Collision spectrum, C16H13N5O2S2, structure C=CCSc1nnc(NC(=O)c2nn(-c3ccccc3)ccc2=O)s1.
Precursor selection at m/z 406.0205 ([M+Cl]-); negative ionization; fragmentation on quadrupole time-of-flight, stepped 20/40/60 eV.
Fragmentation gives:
above 30% of base peak: [329.002 370.043]
5-30%: [144.046 157.952 239.059 271.026]
below 5%: [125.977 271.034 330.011]
